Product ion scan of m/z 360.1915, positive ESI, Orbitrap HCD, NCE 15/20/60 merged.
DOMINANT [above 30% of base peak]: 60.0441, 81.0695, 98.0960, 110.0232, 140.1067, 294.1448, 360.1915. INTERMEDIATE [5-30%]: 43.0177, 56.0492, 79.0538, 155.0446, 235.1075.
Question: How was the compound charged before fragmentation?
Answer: [M+H]+
Question: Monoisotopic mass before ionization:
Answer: 359.1845
Question: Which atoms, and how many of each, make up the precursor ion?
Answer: C19H26N3O4+
Question: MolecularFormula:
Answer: C19H25N3O4
Question: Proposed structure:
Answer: CC(=O)NC1CCC(NC(=O)CN2C(=O)C3C4C=CC(C4)C3C2=O)CC1
